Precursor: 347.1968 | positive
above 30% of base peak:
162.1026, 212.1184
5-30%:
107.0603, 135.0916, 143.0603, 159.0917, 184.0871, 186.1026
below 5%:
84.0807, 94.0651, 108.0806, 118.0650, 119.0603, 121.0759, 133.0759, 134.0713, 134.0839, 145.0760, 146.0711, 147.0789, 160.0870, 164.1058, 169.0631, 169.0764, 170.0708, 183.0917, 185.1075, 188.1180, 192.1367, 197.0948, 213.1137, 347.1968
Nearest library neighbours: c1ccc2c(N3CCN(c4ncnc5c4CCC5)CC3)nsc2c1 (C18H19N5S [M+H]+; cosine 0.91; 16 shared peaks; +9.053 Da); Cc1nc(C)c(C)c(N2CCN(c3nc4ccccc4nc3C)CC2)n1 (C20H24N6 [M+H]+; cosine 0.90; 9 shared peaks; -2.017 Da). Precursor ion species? [M+H]+. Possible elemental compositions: C17H28F2N2OS (+1.4 ppm), C16H27FN2O5 (-2.5 ppm), C20H22N6 (-3.1 ppm), C22H25F3 (-3.8 ppm), C17H31O5P (-4.0 ppm); 21 CHNOPSFCl formulas within 5 ppm. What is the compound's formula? C20H22N6. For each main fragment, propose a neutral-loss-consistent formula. 212.1184 C13H14N3+; 186.1026 C11H12N3+; 184.0871 C11H10N3+; 162.1026 C9H12N3+; 159.0917 C10H11N2+; 143.0603 C9H7N2+; 121.0759 C7H9N2+; 107.0603 C6H7N2+. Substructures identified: benzene ring; piperazine; pyrimidine. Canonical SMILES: n1cnc(N2CCN(c3nc4ccccc4nc3C)CC2)c2c1CCC2. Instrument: Orbitrap ID-X. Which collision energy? NCE 60.
